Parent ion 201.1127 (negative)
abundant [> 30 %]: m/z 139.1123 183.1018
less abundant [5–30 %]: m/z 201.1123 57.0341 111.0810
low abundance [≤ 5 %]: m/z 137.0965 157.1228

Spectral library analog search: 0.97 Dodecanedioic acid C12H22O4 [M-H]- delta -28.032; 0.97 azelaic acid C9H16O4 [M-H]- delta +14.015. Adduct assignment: [M-H]-. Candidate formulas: C10H18O4 (-2.6 ppm), C11H19FS (+4.1 ppm). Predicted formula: C10H18O4. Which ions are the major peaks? 183.1018 C10H15O3-, 139.1123 C9H15O-, 111.0810 C7H11O-, 57.0341 C3H5O-. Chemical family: Fatty Acyls / Fatty acids and conjugates. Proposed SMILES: O=C(O)CCCCCCCCC(=O)O. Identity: sebacic acid. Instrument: Orbitrap ID-X. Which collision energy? 30% (normalized).
